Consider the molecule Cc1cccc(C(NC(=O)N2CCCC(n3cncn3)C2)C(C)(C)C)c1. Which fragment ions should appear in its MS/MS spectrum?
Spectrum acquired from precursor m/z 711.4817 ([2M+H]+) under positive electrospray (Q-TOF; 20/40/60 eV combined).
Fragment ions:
Minor, <5%: 124.112	196.119 [C8H14N5O+]	207.082
Intermediate, 5-30%: 161.134 [C12H17+]	162.140 [C12H18+]	287.213 [C18H27N2O+]
Dominant, >30%: 356.246 [C20H30N5O+]
CCS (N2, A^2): 252.9
